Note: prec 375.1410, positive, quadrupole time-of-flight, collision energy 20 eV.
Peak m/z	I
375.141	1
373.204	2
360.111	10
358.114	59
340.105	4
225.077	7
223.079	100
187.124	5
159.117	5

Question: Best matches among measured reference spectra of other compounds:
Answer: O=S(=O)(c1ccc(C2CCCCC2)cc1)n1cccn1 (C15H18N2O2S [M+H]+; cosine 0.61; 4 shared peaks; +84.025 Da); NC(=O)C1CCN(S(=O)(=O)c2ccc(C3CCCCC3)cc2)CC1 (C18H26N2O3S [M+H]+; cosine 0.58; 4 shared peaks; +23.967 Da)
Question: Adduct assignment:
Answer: [M+NH4]+
Question: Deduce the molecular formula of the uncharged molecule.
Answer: C16H23NO4S2
Question: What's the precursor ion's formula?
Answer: C16H27N2O4S2+
Question: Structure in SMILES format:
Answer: O=S1(=O)CCC(NS(=O)(=O)c2ccc(C3CCCCC3)cc2)C1
